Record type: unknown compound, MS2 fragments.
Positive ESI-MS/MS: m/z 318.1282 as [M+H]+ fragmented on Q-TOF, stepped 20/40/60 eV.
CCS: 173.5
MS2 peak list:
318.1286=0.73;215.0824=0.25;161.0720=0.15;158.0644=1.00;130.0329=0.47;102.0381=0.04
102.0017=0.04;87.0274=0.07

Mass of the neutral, [M+H]+ basis: 318.1282 - 1.0073 = 317.1209 Da
Formula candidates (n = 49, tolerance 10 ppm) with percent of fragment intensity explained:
C13H20FN3O3S -0.1 ppm, 88%
C16H19N3O2S +3.5 ppm, 100%
C11H19F4N3OS +7.7 ppm, 93%
Scoring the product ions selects C16H19N3O2S (mass error +3.5 ppm, RDBE 9).
Fragment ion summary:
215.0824 C12H11N2O2+, loss of C4H9NS
161.0720 C9H9N2O+, loss of C7H11NOS
158.0644 C7H12NOS+, loss of C9H8N2O
130.0329 C5H8NOS+, loss of C11H12N2O
102.0381 C4H8NS+, loss of C12H12N2O2
102.0017 C3H4NOS+, loss of C13H16N2O
87.0274 C4H7S+, loss of C12H13N3O2
Each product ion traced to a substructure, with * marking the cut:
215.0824 *C(=O)CCn1c(C)nc2ccccc2c1=O
161.0720 *n1c(C)nc2ccccc2c1=O
158.0644 *CCC(=O)N1CCSCC1
130.0329 *C(=O)N1CCSCC1
Taken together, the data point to 2-methyl-3-[3-oxo-3-(thiomorpholin-4-yl)propyl]-3,4-dihydroquinazolin-4-one (C16H19N3O2S; Cc1nc2ccccc2c(=O)n1CCC(=O)N1CCSCC1).
